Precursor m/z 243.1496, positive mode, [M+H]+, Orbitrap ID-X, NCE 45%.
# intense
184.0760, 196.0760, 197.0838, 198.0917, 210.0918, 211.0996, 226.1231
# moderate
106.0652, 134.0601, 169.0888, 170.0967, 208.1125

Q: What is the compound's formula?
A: C15H18N2O
Q: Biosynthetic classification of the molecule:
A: Alkaloids; Pseudoalkaloids; Terpenoid alkaloids
Q: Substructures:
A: primary amine; pyridine
Q: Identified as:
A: Huperzine A
Q: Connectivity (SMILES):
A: CC=C1C2C=C(C)CC1(N)c1ccc(=O)[nH]c1C2
